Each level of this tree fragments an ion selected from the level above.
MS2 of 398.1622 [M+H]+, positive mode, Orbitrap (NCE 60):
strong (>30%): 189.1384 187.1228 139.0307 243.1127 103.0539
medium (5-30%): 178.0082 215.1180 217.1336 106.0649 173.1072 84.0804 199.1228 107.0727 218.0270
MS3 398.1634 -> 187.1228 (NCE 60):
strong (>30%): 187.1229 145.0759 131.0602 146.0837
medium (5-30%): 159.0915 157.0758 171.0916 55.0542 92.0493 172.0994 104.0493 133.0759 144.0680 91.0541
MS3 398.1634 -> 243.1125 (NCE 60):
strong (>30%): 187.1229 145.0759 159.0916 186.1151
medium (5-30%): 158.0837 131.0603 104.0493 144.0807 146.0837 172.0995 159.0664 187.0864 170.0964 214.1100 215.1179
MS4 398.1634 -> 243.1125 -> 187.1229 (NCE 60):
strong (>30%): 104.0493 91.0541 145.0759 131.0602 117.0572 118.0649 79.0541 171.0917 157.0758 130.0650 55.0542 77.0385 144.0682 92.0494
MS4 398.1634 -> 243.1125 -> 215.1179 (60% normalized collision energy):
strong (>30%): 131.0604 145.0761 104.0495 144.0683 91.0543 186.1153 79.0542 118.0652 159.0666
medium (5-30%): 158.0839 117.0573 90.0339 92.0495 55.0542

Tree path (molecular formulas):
C22H25ClN3O2+ -(C10H10ClNO2)-> C12H15N2+
C22H25ClN3O2+ -(C8H10ClN)-> C14H15N2O2+ -(C2O2)-> C12H15N2+
C22H25ClN3O2+ -(C8H10ClN)-> C14H15N2O2+ -(CO)-> C13H15N2O+
formula	C22H24ClN3O2
smiles	CN1C(=O)C2CCCCN2c2ccc(C(=O)NCCc3ccc(Cl)cc3)cc21
name	N-[2-(4-CHLOROPHENYL)ETHYL]-5-METHYL-6-OXO-5H,6H,6AH,7H,8H,9H,10H-PYRIDO[1,2-A]QUINOXALINE-3-CARBOXAMIDE
